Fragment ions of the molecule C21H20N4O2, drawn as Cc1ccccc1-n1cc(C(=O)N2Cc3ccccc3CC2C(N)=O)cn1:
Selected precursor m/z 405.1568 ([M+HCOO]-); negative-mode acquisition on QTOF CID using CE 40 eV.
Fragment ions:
65.999|22 <C3NO->; 116.051|53 <C8H6N->; 130.066|20 <C9H8N->; 157.077|999 <C10H9N2->; 158.061|28 <C10H8NO->; 201.066|86 <C11H9N2O2->; 207.057|50 <C13H7N2O->; 208.064|21 <C13H8N2O->; 209.072|507 <C13H9N2O->; 252.075|44; 316.146|81 <C20H18N3O->
Collision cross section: 197.6
